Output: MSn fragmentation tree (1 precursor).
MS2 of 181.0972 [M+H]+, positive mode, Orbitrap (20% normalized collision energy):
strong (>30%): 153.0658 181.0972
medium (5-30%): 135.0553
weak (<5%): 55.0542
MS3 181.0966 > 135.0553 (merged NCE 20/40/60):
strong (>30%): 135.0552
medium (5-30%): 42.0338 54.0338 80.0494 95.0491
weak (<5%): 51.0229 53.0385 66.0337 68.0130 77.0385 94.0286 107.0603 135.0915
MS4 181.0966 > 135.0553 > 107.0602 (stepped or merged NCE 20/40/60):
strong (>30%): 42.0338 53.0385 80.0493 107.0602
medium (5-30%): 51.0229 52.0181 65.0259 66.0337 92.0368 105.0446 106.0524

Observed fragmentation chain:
C9H13N2O2+ -(C2H6O)-> C7H7N2O+ -(CO)-> C6H7N2+
1. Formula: C9H12N2O2
2. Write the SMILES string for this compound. Cn1cc(C(=O)O)c(C2CCC2)n1
